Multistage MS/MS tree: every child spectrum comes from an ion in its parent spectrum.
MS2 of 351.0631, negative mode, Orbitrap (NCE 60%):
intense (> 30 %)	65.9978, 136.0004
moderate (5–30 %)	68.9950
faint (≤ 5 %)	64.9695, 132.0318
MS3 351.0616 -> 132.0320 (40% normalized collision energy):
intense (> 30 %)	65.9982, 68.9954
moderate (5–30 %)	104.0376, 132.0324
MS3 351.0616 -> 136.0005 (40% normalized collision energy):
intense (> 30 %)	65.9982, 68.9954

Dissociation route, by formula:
C13H14F3N2O4S- -(C9H13NO3S)-> C4HF3NO-
Adduct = [M-H]-
Formula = C13H15F3N2O4S
Name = N-(3-METHYLBUTYL)-5-[5-(TRIFLUOROMETHYL)-1,2-OXAZOL-3-YL]FURAN-2-SULFONAMIDE
Smiles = CC(C)CCNS(=O)(=O)c1ccc(-c2cc(C(F)(F)F)on2)o1
